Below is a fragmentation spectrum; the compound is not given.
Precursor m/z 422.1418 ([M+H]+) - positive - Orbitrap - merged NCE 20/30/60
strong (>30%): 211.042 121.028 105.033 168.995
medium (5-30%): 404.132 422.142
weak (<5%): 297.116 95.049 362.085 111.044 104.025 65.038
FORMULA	C24H23NO4S
SMILES	Cc1ccc(NC(=O)c2ccc(S(=O)(=O)C(C)C)cc2)c(C(=O)c2ccccc2)c1
